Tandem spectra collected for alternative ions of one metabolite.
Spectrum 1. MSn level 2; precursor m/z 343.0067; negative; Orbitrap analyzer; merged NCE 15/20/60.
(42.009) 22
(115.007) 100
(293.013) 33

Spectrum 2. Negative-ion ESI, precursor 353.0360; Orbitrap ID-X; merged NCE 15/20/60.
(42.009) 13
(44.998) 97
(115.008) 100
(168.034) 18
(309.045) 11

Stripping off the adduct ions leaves 308.0373 from 343.0067 as [M+Cl]-, 308.0378 from 353.0360 as [M+HCOO]-.
{"formula": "C8H8N10S2", "fragments": "from the [M+HCOO]- precursor, 309.045 C8H9N10S2-", "smiles": "c1(Sc2ccc(Sc3nnnn3C)nn2)nnnn1C"}
